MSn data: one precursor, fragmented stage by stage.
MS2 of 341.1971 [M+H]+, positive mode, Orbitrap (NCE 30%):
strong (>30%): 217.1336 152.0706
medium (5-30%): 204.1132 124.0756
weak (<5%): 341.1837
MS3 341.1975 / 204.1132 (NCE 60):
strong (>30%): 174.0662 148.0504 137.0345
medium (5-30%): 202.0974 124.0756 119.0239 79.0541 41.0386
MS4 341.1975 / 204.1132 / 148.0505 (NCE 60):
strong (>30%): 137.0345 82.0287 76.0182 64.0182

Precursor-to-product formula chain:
C19H25N4O2+, minus C8H11NO gives C11H14N3O+, minus C4H8 gives C7H6N3O+
{"formula": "C19H24N4O2", "smiles": "Cc1cnc(C(=O)N2CCCCC2c2nnc(C3CCC3)o2)c(C)c1"}
